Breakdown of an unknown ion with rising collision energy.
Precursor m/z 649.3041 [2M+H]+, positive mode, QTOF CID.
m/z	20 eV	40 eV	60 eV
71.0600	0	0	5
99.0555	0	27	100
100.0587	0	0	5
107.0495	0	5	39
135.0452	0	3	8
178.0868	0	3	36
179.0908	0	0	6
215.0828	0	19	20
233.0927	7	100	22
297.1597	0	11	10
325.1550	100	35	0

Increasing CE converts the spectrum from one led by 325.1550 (C19H21N2O3+) to one led by 99.0555 (C4H7N2O+).
List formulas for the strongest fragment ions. 325.1550 C19H21N2O3+; 297.1597 C18H21N2O2+; 233.0927 C12H13N2O3+; 215.0828 C12H11N2O2+; 178.0868 C10H12NO2+; 107.0495 C7H7O+; 99.0555 C4H7N2O+. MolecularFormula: C19H20N2O3. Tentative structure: Cc1ccccc1C1C(=O)NCCN1C(=O)Cc1cccc(O)c1.
